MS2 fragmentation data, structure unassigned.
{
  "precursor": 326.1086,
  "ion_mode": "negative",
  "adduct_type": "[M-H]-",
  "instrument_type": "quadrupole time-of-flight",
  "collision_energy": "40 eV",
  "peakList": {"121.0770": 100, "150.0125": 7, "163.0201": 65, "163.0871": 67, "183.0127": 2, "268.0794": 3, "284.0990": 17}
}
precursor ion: C16H16N5OS-
fragments: 284.0990 C14H14N5S-, 163.0871 C9H11N2O-, 121.0770 C7H9N2-
formula: C16H17N5OS
groups: amide; aniline nitrogen; benzene ring; thiophene
smiles: O=C(C)Nc1ccc(C)c(NCc2nc(-c3cccs3)n[nH]2)c1
